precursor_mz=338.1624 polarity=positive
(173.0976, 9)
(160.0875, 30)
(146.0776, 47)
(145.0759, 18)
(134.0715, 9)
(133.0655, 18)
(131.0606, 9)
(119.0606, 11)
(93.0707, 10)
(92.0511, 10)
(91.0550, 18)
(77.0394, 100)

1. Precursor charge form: [M+H]+
2. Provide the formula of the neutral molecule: C18H19N5O2
3. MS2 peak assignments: 133.0655 C9H9O+, 91.0550 C7H7+, 77.0394 C6H5+
4. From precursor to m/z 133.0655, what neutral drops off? C9H11N5O
5. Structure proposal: CCc1nnnn1-c1ccccc1NC(=O)C(C)Oc1ccccc1
6. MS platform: Bruker timsTOF Pro 2
7. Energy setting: 60 eV
